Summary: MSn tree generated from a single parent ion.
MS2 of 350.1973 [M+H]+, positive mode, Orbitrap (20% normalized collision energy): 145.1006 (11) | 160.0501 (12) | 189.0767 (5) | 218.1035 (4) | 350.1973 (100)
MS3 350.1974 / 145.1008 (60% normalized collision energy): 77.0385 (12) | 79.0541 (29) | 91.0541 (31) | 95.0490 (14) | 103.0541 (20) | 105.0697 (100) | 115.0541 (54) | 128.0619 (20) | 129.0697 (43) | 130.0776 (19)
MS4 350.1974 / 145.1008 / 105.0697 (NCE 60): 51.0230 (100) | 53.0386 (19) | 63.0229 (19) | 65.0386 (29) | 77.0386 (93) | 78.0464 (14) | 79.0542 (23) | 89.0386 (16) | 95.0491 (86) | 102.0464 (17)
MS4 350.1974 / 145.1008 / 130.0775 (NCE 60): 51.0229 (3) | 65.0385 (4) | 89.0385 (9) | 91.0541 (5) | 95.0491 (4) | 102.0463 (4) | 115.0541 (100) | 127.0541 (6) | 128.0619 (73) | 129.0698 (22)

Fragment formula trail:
C20H24N5O+, minus C9H11N5O gives C11H13+, minus C3H4 gives C8H9+
C20H24N5O+, minus C9H11N5O gives C11H13+, minus CH3 gives C10H10+
Formula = C20H23N5O
Smiles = Cc1cc(C)n2nc(CC(=O)N3CCCC3c3ccccc3C)nc2n1
